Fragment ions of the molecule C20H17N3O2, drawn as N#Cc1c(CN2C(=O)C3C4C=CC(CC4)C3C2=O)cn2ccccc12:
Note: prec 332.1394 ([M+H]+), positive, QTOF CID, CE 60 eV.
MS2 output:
intense, over 30% | 155.061 [C10H7N2+]
moderate, 5 to 30% | 101.039 [C8H5+],128.050 [C9H6N+],129.047
faint, up to 5% | 77.039 [C6H5+],78.034,102.036 [C7H4N+],153.046 [C10H5N2+]
Ion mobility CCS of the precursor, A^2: 178.9
